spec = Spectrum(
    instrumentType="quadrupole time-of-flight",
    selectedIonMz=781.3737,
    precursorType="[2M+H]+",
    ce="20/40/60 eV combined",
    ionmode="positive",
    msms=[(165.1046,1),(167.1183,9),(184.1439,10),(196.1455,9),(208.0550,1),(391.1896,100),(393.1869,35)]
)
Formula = C20H27ClN4O2
Smiles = O=C(NCCN1CC2CCCCN2C1=O)C1CNCC1c1ccc(Cl)cc1
